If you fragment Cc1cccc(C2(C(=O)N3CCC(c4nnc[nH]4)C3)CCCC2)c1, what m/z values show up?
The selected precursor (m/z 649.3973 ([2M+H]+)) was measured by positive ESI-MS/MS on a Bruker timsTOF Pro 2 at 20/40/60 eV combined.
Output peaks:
105.0703 11 [C8H9+] | 139.0985 14 [C6H11N4+] | 159.1168 99 [C12H15+] | 325.2021 100 [C19H25N4O+]
